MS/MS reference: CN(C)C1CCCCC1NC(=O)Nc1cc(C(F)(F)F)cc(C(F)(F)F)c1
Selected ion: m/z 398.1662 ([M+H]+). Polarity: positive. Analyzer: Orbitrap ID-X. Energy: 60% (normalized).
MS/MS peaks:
strong (>30%): 81.0697 98.0962 126.1276
medium (5-30%): 46.0650 56.0493 58.0649 79.0540 84.0806 143.1542 159.0421 230.0399 273.0465
